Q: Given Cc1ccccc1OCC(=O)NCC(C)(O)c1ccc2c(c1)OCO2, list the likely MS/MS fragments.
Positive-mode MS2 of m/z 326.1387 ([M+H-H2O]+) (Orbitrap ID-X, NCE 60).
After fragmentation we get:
1) 91.054 = 100 "C7H7+"
2) 93.070 = 17 "C7H9+"
3) 103.054 = 12 "C8H7+"
4) 107.050 = 5 "C7H7O+"
5) 109.065 = 25 "C7H9O+"
6) 117.070 = 6 "C9H9+"
7) 119.050 = 8 "C8H7O+"
8) 121.065 = 29 "C8H9O+"
9) 131.050 = 11 "C9H7O+"
10) 132.081 = 10 "C9H10N+"
11) 143.050 = 5 "C10H7O+"
12) 145.065 = 13 "C10H9O+"
13) 149.060 = 9 "C9H9O2+"
14) 160.076 = 6 "C10H10NO+"
15) 178.087 = 5 "C10H12NO2+"
